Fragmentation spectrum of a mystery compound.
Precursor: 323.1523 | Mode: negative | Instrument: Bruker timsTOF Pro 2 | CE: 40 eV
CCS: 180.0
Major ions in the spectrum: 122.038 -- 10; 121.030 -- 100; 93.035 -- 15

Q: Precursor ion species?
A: [M-H]-
Q: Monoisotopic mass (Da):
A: 324.1586
Q: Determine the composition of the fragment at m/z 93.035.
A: C6H5O-
Q: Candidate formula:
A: C18H20N4O2
Q: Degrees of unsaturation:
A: 11
Q: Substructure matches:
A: phenol; methoxy; secondary amine; benzene ring
Q: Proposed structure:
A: COc1ccc(CNC(Cn2cncn2)c2ccccc2)cc1O
Q: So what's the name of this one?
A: 2-methoxy-5-({[1-phenyl-2-(1H-1,2,4-triazol-1-yl)ethyl]amino}methyl)phenol
